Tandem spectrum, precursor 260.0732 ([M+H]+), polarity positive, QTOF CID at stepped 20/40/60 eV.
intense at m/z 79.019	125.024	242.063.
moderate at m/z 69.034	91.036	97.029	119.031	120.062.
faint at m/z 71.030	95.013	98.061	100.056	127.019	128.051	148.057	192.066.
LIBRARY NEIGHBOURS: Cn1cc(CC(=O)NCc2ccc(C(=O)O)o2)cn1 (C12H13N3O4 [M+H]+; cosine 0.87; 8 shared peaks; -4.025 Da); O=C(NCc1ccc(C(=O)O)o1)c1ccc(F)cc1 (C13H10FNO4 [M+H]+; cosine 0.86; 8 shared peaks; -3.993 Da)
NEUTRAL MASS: 259.0656
CANDIDATE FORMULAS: C11H11F2NO4 (+1.2 ppm), C11H15Cl2N3 (+6.3 ppm), C9H16F3NS2 (-6.6 ppm); 26 CHNOPSFCl formulas within 10 ppm
FORMULA: C11H11F2NO4
NAME: 5-{[(2,2-difluoro-1-methylcyclopropyl)formamido]methyl}furan-2-carboxylic acid
SMILES: CC1(C(=O)NCc2ccc(C(=O)O)o2)CC1(F)F
